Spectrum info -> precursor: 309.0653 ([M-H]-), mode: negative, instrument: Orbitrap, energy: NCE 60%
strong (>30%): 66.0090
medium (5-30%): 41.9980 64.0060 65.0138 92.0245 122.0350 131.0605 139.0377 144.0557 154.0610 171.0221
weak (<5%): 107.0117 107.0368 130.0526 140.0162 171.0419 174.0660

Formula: C12H14N4O4S
Smiles: COc1cc(NS(=O)(=O)c2ccc(N)cc2)nc(OC)n1
Name: sulfadimethoxine
